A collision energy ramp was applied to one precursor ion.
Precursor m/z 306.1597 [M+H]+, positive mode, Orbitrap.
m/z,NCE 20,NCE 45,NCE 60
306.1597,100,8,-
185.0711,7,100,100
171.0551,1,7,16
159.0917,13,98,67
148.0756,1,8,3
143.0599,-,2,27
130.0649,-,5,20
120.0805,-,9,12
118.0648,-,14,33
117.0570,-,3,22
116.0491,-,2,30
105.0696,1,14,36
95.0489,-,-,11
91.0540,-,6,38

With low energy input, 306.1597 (C19H20N3O+) is the prominent product ion; with high energy input, 185.0711 (C11H9N2O+) is.
FRAGMENTS	185.0711 C11H9N2O+, 171.0551 C10H7N2O+, 159.0917 C10H11N2+, 143.0599 C9H7N2+, 130.0649 C9H8N+, 120.0805 C8H10N+, 118.0648 C8H8N+, 117.0570 C8H7N+
FORMULA	C19H19N3O
SMILES	Cc1ccc(C)c(NC(=O)c2cc(C)nn2-c2ccccc2)c1
NAME	N-(2,5-dimethylphenyl)-3-methyl-1-phenyl-1H-pyrazole-5-carboxamide
